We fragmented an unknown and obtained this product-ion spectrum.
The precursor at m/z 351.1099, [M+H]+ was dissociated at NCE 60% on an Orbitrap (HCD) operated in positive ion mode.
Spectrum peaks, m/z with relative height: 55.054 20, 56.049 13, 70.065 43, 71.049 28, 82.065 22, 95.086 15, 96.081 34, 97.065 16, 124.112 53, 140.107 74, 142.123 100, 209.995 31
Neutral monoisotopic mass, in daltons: 350.1024
State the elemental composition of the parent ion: C13H18F3N4O2S+
Main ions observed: 209.995 C5H3F3N3OS+, 142.123 C8H16NO+, 140.107 C8H14NO+, 124.112 C8H14N+, 96.081 C6H10N+, 82.065 C5H8N+, 71.049 C4H7O+, 70.065 C4H8N+
Composition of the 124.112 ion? C8H14N+
Which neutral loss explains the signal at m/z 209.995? C8H15NO
Class-specific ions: 70.065 = pyrrolinium (proline/pyrrolidine immonium)
What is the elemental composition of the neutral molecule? C13H17F3N4O2S
Calculate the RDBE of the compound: 6
Detected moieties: urea, pyrrolidine, trifluoromethyl
Structure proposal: O=C(Nc1nnc(CC(F)(F)F)s1)N1CCCC1C1CCCO1
